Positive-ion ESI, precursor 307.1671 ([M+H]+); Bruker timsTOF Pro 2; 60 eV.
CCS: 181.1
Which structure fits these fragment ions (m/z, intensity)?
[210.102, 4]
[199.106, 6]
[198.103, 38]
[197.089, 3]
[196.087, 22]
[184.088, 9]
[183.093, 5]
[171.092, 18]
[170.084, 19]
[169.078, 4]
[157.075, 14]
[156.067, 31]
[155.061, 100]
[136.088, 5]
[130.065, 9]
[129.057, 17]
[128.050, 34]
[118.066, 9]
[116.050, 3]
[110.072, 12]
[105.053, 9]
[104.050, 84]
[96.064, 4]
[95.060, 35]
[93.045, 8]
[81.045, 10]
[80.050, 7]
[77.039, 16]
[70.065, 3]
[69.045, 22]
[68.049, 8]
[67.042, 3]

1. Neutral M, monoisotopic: 306.1593
2. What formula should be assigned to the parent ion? C17H19N6+
3. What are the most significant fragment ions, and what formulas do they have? 198.103 C12H12N3+; 155.061 C10H7N2+; 95.060 C5H7N2+
4. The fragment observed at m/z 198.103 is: C12H12N3+
5. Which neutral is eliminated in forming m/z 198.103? C5H7N3
6. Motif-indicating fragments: 77.039 = phenyl
7. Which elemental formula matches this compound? C17H18N6
8. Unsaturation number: 12
9. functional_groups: aniline nitrogen; benzene ring; pyrimidine
10. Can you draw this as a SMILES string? CCc1nnc2n1CCN(c1ccnc(-c3ccccc3)n1)C2
